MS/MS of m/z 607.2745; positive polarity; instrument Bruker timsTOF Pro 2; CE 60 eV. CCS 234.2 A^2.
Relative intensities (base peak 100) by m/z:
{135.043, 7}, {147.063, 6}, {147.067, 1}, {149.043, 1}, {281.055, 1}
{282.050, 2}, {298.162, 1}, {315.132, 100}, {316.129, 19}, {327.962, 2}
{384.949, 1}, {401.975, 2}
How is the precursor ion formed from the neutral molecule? [2M+Na]+. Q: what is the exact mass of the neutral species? 292.1423. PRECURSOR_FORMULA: C30H40N4NaO8+. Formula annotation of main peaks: 315.132 C15H20N2NaO4+; 135.043 C8H7O2+. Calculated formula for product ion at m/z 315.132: C15H20N2NaO4+. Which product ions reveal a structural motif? 135.043 = methylenedioxybenzyl or methoxybenzoyl. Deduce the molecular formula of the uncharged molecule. C15H20N2O4. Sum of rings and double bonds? 7. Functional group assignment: amide, alcohol, secondary amine, benzene ring, pyrrolidine. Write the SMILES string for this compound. CCN(Cc1ccc2c(c1)OCO2)C(=O)C1CC(O)CN1.
